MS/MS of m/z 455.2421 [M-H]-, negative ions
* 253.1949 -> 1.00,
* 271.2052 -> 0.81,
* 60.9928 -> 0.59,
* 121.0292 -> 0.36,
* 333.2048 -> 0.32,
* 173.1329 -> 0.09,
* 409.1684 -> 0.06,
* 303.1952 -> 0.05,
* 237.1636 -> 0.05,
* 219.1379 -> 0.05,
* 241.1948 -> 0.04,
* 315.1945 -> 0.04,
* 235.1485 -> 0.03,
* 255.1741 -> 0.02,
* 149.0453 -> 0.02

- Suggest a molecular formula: C27H36O6
- Unsaturation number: 10
- Based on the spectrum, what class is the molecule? Diterpenoids
- Biosynthesis-based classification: Terpenoids > Diterpenoids > Labdane diterpenoids
- Suggested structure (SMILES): C=C1C(O)C(OC(=O)c2ccccc2)C2C(C)(C(=O)O)CCCC2(C)C1CCC(C)=CCO
- In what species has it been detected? Scoparia dulcis
- Which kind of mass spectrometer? Orbitrap ID-X
- Collision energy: NCE 15%
